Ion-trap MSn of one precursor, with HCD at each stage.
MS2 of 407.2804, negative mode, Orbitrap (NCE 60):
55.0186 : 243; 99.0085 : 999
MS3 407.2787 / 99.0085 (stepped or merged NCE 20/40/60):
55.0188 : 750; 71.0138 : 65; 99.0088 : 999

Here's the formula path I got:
C24H39O5-, minus C20H36O2 gives C4H3O3-
{"adduct": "[M-H]-", "formula": "C24H40O5", "class": "Lipids and lipid-like molecules > Prenol lipids > Diterpenoids", "smiles": "C=C1CCC2C(C)(C)C(O)CCC2(C)C1CCC(C)CCOC(=O)CCC(=O)O", "name": "4-((5-(6-Hydroxy-5,5,8a-trimethyl-2-methylenedecahydro-1-naphthalenyl)-3-methylpentyl)oxy)-4-oxobutanoic acid"}
